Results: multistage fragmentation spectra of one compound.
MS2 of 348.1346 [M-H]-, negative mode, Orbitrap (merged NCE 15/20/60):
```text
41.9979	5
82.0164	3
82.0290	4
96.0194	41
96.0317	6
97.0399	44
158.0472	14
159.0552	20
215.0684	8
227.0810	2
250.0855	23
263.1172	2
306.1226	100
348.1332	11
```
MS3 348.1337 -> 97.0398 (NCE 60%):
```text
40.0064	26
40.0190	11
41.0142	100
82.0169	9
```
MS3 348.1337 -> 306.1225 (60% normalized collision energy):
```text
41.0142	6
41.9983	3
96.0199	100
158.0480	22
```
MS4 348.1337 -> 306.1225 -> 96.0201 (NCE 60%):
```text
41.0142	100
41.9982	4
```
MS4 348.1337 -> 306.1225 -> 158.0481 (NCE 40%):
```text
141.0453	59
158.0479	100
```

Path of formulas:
C20H18N3O3- -(C16H13NO2)-> C4H5N2O-
C20H18N3O3- -(C2H2O)-> C18H16N3O2- -(C9H10NO)-> C9H6N2O-
FORMULA: C20H19N3O3
SMILES: Cc1cc(NC(=O)C(Cc2ccccc2)NC(=O)c2ccccc2)no1
